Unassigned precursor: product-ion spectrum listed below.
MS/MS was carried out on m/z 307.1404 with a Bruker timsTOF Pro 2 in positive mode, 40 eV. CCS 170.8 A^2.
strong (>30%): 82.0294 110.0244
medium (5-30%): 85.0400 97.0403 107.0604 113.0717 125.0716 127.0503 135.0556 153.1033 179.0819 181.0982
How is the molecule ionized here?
[M+H]+
Suggest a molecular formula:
C14H18N4O4
SMILES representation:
C(=O)(NC1COCC1Oc1cnn(CC)c1)c1ocnc1C
